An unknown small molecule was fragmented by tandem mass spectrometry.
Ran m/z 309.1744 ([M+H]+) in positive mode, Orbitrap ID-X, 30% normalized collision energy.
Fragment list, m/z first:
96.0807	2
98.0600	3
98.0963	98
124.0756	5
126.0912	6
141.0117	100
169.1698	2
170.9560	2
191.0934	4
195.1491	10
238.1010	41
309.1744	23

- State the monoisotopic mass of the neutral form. 308.1671
- What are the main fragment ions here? 238.1010 C11H16N3OS+; 195.1491 C11H19N2O+; 141.0117 C5H5N2OS+; 126.0912 C7H12NO+; 98.0963 C6H12N+
- Which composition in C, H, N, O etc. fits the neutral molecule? C15H24N4OS
- Resolved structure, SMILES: CNc1ncc(C(=O)N2CCCC(N3CCCC3)CC2)s1
